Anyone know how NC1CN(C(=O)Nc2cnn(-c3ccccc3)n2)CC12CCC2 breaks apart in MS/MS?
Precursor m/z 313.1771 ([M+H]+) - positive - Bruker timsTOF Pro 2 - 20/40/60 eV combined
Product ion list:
Ion at 77.039, int. 17
Ion at 79.055, int. 7
Ion at 81.070, int. 18
Ion at 85.040, int. 14
Ion at 91.055, int. 9
Ion at 92.050, int. 11
Ion at 93.070, int. 14
Ion at 104.050, int. 6
Ion at 110.097, int. 57
Ion at 127.123, int. 100
Ion at 153.102, int. 25
Ion at 187.062, int. 44
CCS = 179.7
